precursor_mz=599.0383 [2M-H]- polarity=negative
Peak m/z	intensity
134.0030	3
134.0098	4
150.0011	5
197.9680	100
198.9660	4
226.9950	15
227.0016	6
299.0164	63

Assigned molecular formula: C11H12N2O4S2. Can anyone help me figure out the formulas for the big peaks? 299.0164 C11H11N2O4S2-, 226.9950 C8H7N2O2S2-, 197.9680 C7H4NO2S2-. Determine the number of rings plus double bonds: 7. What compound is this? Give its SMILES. CC(C(=O)O)N(C)S(=O)(=O)c1cnc2ccsc2c1. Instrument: Bruker timsTOF Pro 2. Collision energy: 40 eV. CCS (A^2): 217.6.
